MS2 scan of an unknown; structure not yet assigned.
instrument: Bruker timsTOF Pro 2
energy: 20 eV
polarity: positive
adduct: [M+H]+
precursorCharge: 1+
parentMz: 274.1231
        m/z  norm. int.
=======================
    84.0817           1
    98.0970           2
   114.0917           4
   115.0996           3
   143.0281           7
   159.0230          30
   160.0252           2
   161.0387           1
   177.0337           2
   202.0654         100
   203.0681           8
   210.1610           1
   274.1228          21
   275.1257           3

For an [M+H]+ ion, the uncharged species has mass 274.1231 - 1.0073 = 273.1158 Da.
10 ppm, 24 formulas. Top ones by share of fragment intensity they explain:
C11H16F5NO +2.3 ppm, 87%
C9H13F2N7O +3.1 ppm, 87%
C11H19N3O3S +4.1 ppm, 92%
C6H20ClN7OS +7.2 ppm, 85%
Formula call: C11H19N3O3S | +4.1 ppm | RDBE 4
Given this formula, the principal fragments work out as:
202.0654 C7H12N3O2S+, loss of C4H8O
159.0230 C5H7N2O2S+, loss of C6H13NO
143.0281 C5H7N2OS+, loss of C6H13NO2
115.0996 C6H13NO+, loss of C5H7N2O2S
114.0917 C6H12NO+, loss of C5H8N2O2S
Product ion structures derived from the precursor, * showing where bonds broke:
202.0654 *CCN(*)S(=O)(=O)c1cn(C)c(C)n1
159.0230 *S(=O)(=O)c1cn(C)c(C)n1
115.0996 *N1CCOCC1(C)C
114.0917 *N1CCOCC1(C)C
Identified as 4-[(1,2-dimethyl-1H-imidazol-4-yl)sulfonyl]-3,3-dimethylmorpholine (C11H19N3O3S); SMILES: Cc1nc(S(=O)(=O)N2CCOCC2(C)C)cn1C
